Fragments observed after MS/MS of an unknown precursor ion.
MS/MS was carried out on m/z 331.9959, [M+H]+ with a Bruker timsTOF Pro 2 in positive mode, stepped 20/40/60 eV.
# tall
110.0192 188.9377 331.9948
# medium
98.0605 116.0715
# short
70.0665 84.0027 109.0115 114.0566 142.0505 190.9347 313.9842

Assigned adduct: [M+H]+. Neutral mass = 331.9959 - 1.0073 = 330.9886 Da.
Allowing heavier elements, C12H14BrNO3S fits at +2.6 ppm (RDBE 6).
Product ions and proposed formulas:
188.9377 C6H6BrS+, loss of C6H9NO3
116.0715 C5H10NO2+, loss of C7H5BrOS
110.0192 C6H6S+, loss of C6H9BrNO3
98.0605 C5H8NO+, loss of C7H7BrO2S
Which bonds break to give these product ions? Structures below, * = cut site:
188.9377 *C(C)c1ccc(Br)s1
116.0715 *N1CCC(C(=O)O)C1
110.0192 *c1ccc(C(*)C)s1
The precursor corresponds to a C12H14BrNO3S species with structure CC(C(=O)N1CCC(C(=O)O)C1)c1ccc(Br)s1.
